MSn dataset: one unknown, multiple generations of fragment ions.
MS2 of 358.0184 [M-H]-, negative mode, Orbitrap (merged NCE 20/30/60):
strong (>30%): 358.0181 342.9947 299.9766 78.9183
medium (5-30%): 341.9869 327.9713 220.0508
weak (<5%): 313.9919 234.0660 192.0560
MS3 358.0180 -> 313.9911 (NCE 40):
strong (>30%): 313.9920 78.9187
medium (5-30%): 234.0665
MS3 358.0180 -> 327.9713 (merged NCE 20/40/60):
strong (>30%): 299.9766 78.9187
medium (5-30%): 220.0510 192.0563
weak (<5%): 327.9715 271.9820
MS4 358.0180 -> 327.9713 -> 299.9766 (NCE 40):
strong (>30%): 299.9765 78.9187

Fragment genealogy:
C16H13BrN3O2- -(C2H4O)-> C14H9BrN3O-
C16H13BrN3O2- -(C2H6)-> C14H7BrN3O2- -(CO)-> C13H7BrN3O-
Formula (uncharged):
C16H14BrN3O2
Connectivity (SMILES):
COc1cc2ncnc(Nc3cccc(Br)c3)c2cc1OC
